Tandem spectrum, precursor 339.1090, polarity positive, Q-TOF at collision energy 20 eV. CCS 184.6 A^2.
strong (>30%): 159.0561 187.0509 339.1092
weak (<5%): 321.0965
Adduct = [M+H]+
Candidate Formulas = C17H14N4O4 (+0.6 ppm), C15H22ClF2O2P (+1.0 ppm), C13H23Cl2F3O2 (-2.9 ppm), C10H16F6N4S (+5.1 ppm), C10H19FN6O2S2 (+6.6 ppm); 84 CHNOPSFCl formulas within 10 ppm
Formula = C17H14N4O4
Fragments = 321.0965 C17H13N4O3+; 187.0509 C10H7N2O2+; 159.0561 C9H7N2O+
Smiles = Cc1c(NC(=O)Cc2n[nH]c(=O)c3ccccc23)cccc1[N+](=O)[O-]
Name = N-(2-methyl-3-nitrophenyl)-2-(4-oxo-3,4-dihydrophthalazin-1-yl)acetamide
